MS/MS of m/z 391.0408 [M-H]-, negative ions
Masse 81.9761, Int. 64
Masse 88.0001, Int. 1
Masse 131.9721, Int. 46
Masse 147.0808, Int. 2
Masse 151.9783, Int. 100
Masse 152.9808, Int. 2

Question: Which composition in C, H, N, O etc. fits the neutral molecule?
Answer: C15H15F3N2O3S2
Question: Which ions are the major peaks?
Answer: 151.9783 C4HF3NS-; 131.9721 C4F2NS-; 81.9761 C3NS-
Question: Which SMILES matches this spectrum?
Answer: CC1(C)Cc2cccc(S(=O)(=O)NCc3nc(C(F)(F)F)cs3)c2O1
Question: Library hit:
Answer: 2,2-dimethyl-N-{[4-(trifluoromethyl)-1,3-thiazol-2-yl]methyl}-2,3-dihydro-1-benzofuran-7-sulfonamide
Question: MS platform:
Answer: Bruker timsTOF Pro 2
Question: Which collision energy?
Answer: 40 eV
Question: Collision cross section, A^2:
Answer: 182.7
